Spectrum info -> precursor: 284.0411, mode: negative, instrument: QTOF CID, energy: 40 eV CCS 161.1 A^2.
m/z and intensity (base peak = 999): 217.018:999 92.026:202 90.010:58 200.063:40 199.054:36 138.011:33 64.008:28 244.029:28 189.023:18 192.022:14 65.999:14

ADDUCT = [M-H]-
FORMULA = C12H10ClF2N3O
FRAGMENTS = 217.018 C11H6ClN2O-, 200.063 C11H7FN3-, 138.011 C5HFN3O-, 90.010 C4N3-
SMILES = Cc1ccc(C(=O)Nc2cnn(C(F)F)c2)cc1Cl
